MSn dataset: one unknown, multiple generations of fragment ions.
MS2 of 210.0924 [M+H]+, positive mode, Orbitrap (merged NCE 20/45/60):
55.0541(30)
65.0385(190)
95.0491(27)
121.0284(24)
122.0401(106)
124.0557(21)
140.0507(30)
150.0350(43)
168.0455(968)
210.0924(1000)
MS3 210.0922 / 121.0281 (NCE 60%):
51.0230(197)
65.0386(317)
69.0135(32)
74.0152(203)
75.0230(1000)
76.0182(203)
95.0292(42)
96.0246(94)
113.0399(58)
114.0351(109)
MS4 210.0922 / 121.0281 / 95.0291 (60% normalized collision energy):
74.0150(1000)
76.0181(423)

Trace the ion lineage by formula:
C11H13FNO2+, minus C4H8FN gives C7H5O2+
1. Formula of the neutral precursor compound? C11H12FNO2
2. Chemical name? 4-fluoro-3-(pyrrolidin-1-yl)benzoic acid
3. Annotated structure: O=C(O)c1ccc(F)c(N2CCCC2)c1
